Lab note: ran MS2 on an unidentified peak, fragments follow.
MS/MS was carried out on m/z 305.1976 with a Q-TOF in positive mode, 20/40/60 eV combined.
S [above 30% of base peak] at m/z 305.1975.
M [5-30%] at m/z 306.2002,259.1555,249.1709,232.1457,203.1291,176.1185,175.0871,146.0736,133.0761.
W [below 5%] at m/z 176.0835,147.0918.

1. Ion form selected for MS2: [M+H]+
2. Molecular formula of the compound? C16H24N4O2
3. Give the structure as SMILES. CCNC(=O)c1cc(N2CCCN(C(=O)CC)CC2)ccn1
